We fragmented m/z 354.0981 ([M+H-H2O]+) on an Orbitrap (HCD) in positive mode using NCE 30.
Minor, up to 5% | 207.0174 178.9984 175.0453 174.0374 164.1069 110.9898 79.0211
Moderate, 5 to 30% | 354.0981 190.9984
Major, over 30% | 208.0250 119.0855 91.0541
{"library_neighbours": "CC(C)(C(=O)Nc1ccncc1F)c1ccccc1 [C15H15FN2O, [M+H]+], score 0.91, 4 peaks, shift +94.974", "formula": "C20H21NO2S2", "fragments": "208.0250 C10H10NS2+, 190.9984 C10H7S2+, 119.0855 C9H11+, 91.0541 C7H7+", "diagnostic_ions": "91.0541 = benzyl/tropylium", "smiles": "CCC(C(=O)NCc1ccc(C(O)c2ccsc2)s1)c1ccccc1"}
